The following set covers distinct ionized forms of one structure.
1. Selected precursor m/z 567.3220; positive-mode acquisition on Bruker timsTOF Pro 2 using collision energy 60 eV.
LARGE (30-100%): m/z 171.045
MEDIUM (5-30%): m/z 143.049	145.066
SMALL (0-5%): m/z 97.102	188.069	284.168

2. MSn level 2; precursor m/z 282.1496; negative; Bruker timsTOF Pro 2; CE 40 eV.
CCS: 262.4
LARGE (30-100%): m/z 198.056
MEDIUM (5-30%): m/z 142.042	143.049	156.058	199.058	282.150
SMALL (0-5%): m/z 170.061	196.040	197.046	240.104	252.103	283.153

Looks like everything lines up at 283.1574 from 567.3220 as [2M+H]+; 283.1569 from 282.1496 as [M-H]- neutral.
1. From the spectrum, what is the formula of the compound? C18H21NO2
2. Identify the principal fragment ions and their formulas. from the [2M+H]+ precursor, 171.045 C11H7O2+, 145.066 C10H9O+, 143.049 C10H7O+
3. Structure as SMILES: CC(C)(CNC(=O)c1cccc2cc(O)ccc12)C1CC1
